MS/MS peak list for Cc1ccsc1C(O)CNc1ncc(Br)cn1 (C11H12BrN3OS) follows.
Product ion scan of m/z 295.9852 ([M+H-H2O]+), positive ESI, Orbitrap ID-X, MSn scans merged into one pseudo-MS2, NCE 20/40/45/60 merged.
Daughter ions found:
strong (>30%):
295.9852 [C11H11BrN3S+] / 123.0262 [C7H7S+] / 185.9661 [C5H5BrN3+]
medium (5-30%):
97.0105 [C5H5S+] / 79.0541 / 44.9793 / 111.0262 [C6H7S+] / 107.0477 [C5H5N3+] / 113.0418 [C6H9S+] / 77.0385 / 95.0490
